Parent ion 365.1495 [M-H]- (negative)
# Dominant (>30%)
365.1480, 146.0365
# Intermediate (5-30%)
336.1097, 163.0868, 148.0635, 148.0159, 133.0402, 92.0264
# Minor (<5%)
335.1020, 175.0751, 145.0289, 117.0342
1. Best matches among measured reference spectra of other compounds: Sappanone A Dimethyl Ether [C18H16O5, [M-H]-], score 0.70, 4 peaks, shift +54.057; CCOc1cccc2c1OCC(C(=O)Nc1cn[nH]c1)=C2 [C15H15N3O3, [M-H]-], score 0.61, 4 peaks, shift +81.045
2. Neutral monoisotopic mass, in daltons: 366.1580
3. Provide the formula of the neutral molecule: C21H22N2O4
4. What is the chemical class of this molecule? Benzene and substituted derivatives / Anilides
5. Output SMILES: CCOc1ccc2oc(C)c(C(=O)Nc3ccc(N(C)C(C)=O)cc3)c2c1
6. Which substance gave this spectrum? 5-ETHOXY-2-METHYL-N-[4-(N-METHYLACETAMIDO)PHENYL]-1-BENZOFURAN-3-CARBOXAMIDE
7. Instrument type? Orbitrap ID-X, MSn scans merged into one pseudo-MS2
8. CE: NCE 20/40/45/60 merged
